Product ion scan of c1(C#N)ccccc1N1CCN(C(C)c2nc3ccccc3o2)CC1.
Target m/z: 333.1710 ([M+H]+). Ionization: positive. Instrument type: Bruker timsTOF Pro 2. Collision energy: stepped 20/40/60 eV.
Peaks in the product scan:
333.1717 3
214.1348 100
185.0954 16
170.0727 2
157.0766 22
145.0768 3
129.0456 9
84.0818 3
CCS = 183.8
